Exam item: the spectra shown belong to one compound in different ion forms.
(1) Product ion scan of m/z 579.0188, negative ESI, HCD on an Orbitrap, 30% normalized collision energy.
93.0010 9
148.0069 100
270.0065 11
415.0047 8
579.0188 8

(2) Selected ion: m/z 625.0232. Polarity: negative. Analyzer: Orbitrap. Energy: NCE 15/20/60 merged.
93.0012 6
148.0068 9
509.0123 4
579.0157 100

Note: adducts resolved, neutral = 580.0261 from 579.0188 as [M-H]-; 580.0250 from 625.0232 as [M+HCOO]-.
FORMULA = C23H18Cl2F4N2O5S
FRAGMENTS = from the [M-H]- precursor, 148.0069 C4H6NO3S-, 93.0010 C2H5O2S-
NAME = Sarolaner
SMILES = CS(=O)(=O)CC(=O)N1CC2(C1)OCc1cc(C3=NOC(c4cc(Cl)c(F)c(Cl)c4)(C(F)(F)F)C3)ccc12
